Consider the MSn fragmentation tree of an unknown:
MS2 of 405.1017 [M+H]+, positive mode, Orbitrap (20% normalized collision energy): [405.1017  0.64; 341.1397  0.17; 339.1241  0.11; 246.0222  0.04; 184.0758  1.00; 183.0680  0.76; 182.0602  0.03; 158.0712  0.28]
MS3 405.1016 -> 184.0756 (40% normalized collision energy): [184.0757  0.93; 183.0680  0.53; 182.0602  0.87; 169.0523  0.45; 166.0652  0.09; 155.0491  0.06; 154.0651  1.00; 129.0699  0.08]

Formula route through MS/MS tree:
C21H17N4O3S+ -(C9H7N3O2S)-> C12H10NO+
Question: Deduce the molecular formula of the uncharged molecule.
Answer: C21H16N4O3S
Question: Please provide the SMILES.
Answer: c1ccc(-c2cc(NS(=O)(=O)c3ccc4c5c(cccc35)C(=O)N4C)n[nH]2)cc1
